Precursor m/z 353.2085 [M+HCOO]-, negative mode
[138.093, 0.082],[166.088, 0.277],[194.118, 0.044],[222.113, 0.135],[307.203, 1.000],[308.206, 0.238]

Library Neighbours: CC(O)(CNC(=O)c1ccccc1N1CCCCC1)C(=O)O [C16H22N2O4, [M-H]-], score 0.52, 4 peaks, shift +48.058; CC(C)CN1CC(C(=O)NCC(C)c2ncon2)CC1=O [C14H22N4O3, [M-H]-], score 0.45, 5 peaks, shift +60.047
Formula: C17H28N2O3
Precursor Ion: C18H29N2O5-
Smiles: O=C(CCC(=O)NC1CCOC(C2CC2)C1)NC1CCCC1
Instrument: Bruker timsTOF Pro 2
Collision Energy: 20/40/60 eV combined
Ccs: 189.3
